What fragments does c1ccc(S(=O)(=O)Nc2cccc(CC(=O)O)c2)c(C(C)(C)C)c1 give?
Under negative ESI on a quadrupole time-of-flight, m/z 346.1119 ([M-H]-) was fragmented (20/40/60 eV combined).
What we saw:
strong (>30%): 302.122 [C17H20NO2S-]
medium (5-30%): 105.059 [C7H7N-] 197.065 [C10H13O2S-] 346.113 [C18H20NO4S-]
weak (<5%): 238.160
